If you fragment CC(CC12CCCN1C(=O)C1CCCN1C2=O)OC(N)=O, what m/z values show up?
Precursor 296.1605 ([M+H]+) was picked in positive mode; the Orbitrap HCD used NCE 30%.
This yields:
164.0935 16
165.1025 90
193.0975 100
235.1447 13
